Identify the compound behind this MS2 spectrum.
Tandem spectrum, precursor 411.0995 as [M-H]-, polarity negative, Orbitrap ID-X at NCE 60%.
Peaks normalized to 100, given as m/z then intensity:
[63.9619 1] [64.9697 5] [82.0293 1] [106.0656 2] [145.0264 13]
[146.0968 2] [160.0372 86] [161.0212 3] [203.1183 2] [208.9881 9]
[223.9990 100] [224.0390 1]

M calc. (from [M-H]-): 411.0995 + 1.0073 = 412.1068 Da
Accurate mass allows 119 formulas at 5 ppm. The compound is C19H19F3N2O3S (-0.2 ppm, 10 rings plus double bonds).
Main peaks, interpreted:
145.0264 C7H4F3-, loss of C12H14N2O3S
64.9697 HO2S-, loss of C19H17F3N2O
In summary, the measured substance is C(NS(=O)(=O)c1cccc(C(F)(F)F)c1)C1CC(=O)N(c2ccc(C)cc2)C1, of composition C19H19F3N2O3S.
